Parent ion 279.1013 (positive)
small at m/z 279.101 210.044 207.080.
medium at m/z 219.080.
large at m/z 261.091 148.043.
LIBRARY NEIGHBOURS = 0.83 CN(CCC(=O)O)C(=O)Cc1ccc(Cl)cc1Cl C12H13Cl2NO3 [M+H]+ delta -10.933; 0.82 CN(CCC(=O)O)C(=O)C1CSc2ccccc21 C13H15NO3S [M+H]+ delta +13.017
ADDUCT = [M+H]+
FORMULA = C10H18N2O5S
FRAGMENTS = 261.091 C10H17N2O4S+, 219.080 C8H15N2O3S+, 148.043 C5H10NO2S+
GROUPS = carboxylic acid, amide, sulfonamide, pyrrolidine
SMILES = CN(CCC(=O)O)C(=O)C1CCCN1S(C)(=O)=O
INSTRUMENT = Bruker timsTOF Pro 2
COLLISION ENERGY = 20 eV
CCS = 155.8
